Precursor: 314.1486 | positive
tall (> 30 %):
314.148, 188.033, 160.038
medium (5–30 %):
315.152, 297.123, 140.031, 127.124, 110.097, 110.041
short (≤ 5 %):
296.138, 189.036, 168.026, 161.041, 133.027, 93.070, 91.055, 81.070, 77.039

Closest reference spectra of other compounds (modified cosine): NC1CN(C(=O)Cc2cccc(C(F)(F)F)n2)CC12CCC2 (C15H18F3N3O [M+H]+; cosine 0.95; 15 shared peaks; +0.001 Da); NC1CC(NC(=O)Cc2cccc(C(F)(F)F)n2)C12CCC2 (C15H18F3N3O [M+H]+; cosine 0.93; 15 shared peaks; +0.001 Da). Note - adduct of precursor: [M+H]+. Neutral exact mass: 313.1402. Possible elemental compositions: C10H24FN5OS2 (+2.2 ppm), C11H24ClN3O5 (+2.8 ppm), C15H18F3N3O (+3.6 ppm), C8H21FN7O3P (-4.6 ppm), C11H25FN3O2PS (+7.7 ppm); 34 CHNOPSFCl formulas within 10 ppm. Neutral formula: C15H18F3N3O. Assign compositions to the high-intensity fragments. 297.123 C15H16F3N2O+, 188.033 C8H5F3NO+, 160.038 C7H5F3N+, 127.124 C7H15N2+, 110.097 C7H12N+, 110.041 C6H5FN+, 93.070 C7H9+, 81.070 C6H9+. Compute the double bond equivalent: 7. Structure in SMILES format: n1c(CC(=O)N2CC3CCCC3(N)C2)cccc1C(F)(F)F. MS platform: Bruker timsTOF Pro 2. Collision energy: 20/40/60 eV combined. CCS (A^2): 164.8.
